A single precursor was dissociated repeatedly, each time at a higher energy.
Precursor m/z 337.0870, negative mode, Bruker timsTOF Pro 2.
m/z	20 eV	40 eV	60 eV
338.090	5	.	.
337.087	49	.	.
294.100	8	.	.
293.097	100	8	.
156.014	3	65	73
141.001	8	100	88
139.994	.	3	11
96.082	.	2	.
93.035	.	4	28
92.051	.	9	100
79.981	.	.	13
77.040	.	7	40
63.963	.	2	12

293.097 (C14H17N2O3S-) dominates at low energy and 92.051 (C6H6N-) at high energy.
{"adduct": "[M-H]-", "fragments": "293.097 C14H17N2O3S-; 156.014 C6H6NO2S-; 141.001 C6H5O2S-; 139.994 C6H4O2S-; 93.035 C6H5O-; 92.051 C6H6N-; 79.981 H2NO2S-; 77.040 C6H5-", "formula": "C15H18N2O5S", "smiles": "CC1=CCCN(C(=O)CNS(=O)(=O)c2ccc(C(=O)O)cc2)C1"}
